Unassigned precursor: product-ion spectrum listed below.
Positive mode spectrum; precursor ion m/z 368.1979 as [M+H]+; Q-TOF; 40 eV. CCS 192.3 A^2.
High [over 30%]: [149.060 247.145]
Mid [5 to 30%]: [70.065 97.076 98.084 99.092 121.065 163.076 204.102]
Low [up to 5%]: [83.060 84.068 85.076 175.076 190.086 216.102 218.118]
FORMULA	C21H25N3O3
SMILES	c1(NC(=O)CN2CCN(Cc3ccc(C(=O)OC)cc3)CC2)ccccc1
NAME	methyl 4-({4-[(phenylcarbamoyl)methyl]piperazin-1-yl}methyl)benzoate
